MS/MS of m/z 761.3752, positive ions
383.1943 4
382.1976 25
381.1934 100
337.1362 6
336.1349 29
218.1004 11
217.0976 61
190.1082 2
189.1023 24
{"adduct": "[2M+H]+", "neutral_mass": "380.1848", "formula": "C21H24N4O3", "fragments": "381.1934 C21H25N4O3+; 336.1349 C19H18N3O3+; 217.0976 C12H13N2O2+; 189.1023 C11H13N2O+", "rdbe": "12", "smiles": "CCCn1c(=O)n(CC(=O)Nc2cccc(C(=O)N(C)C)c2)c2ccccc21", "instrument": "Bruker timsTOF Pro 2", "collision_energy": "40 eV", "ccs": "275.2"}
